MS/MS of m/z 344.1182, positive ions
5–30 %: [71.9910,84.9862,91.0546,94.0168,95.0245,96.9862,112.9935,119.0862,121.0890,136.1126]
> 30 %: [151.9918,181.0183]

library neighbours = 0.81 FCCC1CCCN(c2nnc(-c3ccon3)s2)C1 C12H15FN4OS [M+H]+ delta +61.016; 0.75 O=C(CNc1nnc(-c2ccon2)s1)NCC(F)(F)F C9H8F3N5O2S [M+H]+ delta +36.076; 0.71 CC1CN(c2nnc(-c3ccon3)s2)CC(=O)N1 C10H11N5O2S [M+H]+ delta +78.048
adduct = [M+H]+
candidate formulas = C16H17N5O2S (+1.8 ppm), C13H15F6N3O (-2.9 ppm), C15H22ClN3O2S (-3.5 ppm), C12H25NO6S2 (-4.1 ppm), C16H22FNO2S2 (+9.7 ppm); 71 CHNOPSFCl formulas within 10 ppm
formula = C16H17N5O2S
groups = amide; benzene ring
smiles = Cc1cc(C)c(NC(=O)CNc2nnc(-c3ccon3)s2)c(C)c1
instrument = Bruker timsTOF Pro 2
collision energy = 60 eV
ccs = 184.8
